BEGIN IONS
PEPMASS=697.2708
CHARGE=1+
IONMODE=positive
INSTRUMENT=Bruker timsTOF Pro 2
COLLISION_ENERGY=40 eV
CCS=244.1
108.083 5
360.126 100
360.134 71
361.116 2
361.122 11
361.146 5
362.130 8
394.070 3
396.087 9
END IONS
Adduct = [2M+Na]+
Formula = C17H18F3N3O
Precursor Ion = C34H36F6N6NaO2+
Smiles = O=C(Nc1cccc2ncccc12)C1CCCN(CC(F)(F)F)C1
